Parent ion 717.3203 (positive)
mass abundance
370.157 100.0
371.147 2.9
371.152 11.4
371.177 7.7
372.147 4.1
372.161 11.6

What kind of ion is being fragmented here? [2M+Na]+
Which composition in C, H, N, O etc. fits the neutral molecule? C18H25N3O2S
MS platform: Bruker timsTOF Pro 2
Collision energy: 60 eV
CCS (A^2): 264.9
